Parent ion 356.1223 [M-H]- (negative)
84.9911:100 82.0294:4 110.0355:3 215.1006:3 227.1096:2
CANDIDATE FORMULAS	C14H15N9O3 (-0.6 ppm), C16H18F3N3O3 (-1.3 ppm), C12H25FN3O4PS (+2.3 ppm); 76 CHNOPSFCl formulas within 10 ppm
FORMULA	C16H18F3N3O3
FRAGMENTS	84.9911 CF3O-; 82.0294 C4H4NO-
RDBE	8
SMILES	CCC(NCc1ccccc1OC(F)(F)F)C(=O)Nc1cc(C)on1
NAME	N-(5-methyl-1,2-oxazol-3-yl)-2-({[2-(trifluoromethoxy)phenyl]methyl}amino)butanamide
INSTRUMENT	Bruker timsTOF Pro 2
COLLISION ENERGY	stepped 20/40/60 eV
CCS	183.8
